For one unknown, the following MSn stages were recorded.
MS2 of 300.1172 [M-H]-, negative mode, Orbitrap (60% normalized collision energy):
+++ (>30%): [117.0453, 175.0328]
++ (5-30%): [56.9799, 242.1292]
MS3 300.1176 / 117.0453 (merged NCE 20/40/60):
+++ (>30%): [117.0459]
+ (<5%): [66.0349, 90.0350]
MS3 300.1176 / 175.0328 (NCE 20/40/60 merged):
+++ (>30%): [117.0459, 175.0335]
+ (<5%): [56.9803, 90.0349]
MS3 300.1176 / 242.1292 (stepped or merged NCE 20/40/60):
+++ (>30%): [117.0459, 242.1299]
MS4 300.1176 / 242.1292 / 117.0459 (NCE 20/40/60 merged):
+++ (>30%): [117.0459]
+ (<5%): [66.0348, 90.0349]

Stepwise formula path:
C16H18N3OS-, minus C7H11NO gives C9H7N2S-
C16H18N3OS-, minus C2H2S gives C14H16N3O-
{"formula": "C16H19N3OS", "smiles": "O=C(CCC1CCNC1)Nc1ccc(-c2nccs2)cc1"}
